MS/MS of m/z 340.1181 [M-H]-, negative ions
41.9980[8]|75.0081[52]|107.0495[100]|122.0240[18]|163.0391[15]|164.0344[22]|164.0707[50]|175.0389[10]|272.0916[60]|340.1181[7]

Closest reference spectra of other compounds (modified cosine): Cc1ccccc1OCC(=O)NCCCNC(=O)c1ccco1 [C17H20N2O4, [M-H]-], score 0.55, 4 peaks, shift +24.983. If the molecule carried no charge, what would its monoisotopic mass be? 341.1263. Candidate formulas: C14H20ClN5O3 (-0.3 ppm), C14H19F4NO4 (+1.0 ppm), C20H20FNOS (+1.2 ppm), C9H21Cl2N9O (+2.2 ppm), C19H19NO5 (-2.8 ppm); 30 CHNOPSFCl formulas within 5 ppm. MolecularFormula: C19H19NO5. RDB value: 11. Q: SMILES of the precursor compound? o1cccc1C(O)(CNC(=O)COc1ccccc1C)c1ccoc1. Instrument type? Orbitrap ID-X. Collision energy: NCE 20%.
